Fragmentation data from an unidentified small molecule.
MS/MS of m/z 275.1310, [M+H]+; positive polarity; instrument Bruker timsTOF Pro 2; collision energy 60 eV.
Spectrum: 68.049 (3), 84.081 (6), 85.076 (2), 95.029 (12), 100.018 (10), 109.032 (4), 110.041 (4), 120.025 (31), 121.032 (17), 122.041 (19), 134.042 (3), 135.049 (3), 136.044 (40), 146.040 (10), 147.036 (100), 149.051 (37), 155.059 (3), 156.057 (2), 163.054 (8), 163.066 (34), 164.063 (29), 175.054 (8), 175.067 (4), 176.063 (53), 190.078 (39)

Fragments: 190.078 C10H9FN3+, 176.063 C9H7FN3+, 147.036 C8H4FN2+
Formula: C14H15FN4O
Rdbe: 9
Groups: lactam; aniline nitrogen; benzene ring; pyrimidine; aryl fluoride
Smiles: CC1C(=O)NCCCN1c1ncnc2ccc(F)cc12
